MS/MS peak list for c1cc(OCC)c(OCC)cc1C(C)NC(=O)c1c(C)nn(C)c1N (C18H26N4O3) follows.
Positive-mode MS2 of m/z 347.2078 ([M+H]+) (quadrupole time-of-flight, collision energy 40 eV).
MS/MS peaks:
{137.0602, 1000}
{165.0915, 902}
{91.0545, 211}
{119.0495, 208}
{193.1230, 168}
{155.0934, 54}
{109.0650, 44}
Ion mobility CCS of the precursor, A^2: 197.0
